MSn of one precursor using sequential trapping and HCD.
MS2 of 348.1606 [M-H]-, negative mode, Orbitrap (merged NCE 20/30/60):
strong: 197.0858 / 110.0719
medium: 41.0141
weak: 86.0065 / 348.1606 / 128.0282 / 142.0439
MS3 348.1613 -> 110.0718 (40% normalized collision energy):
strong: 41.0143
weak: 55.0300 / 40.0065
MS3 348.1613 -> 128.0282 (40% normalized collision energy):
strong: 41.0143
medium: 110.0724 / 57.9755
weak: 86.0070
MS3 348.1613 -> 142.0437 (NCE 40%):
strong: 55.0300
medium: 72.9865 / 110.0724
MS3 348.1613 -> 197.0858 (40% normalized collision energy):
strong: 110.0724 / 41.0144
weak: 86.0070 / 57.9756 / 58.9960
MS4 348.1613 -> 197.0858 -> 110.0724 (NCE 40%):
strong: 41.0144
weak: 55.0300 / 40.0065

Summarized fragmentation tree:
C15H22N7OS- -(C10H14N4OS)-> C5H8N3-
C15H22N7OS- -(C11H16N4O)-> C4H6N3S-
C15H22N7OS- -(C10H14N4O)-> C5H8N3S-
C15H22N7OS- -(C7H9N3O)-> C8H13N4S- -(C3H5NS)-> C5H8N3-
1. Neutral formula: C15H23N7OS
2. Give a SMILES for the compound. CCc1nsc(N2CCN(C(=O)Nc3cn(C)nc3CC)CC2)n1
